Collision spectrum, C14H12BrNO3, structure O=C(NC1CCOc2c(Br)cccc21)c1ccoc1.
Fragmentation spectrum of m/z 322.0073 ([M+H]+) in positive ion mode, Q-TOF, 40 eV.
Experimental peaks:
mz <- c(95.0118, 104.0622, 112.0389, 131.0492, 132.0576, 210.9751)
ab <- c(29, 84, 79, 357, 1000, 154)
CCS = 162.4
